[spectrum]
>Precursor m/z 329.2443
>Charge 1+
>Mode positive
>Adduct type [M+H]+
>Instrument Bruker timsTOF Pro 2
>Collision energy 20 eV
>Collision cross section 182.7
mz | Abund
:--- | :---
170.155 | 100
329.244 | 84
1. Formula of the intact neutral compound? C17H32N2O4
2. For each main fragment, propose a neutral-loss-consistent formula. 170.155 C10H20NO+
3. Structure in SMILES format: C(C(C)C)C(NC(=O)C(C(C)C)N1CC(C)OC(C)C1)C(=O)O
4. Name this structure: (2R)-2-[2-(2,6-dimethylmorpholin-4-yl)-3-methylbutanamido]-4-methylpentanoic acid
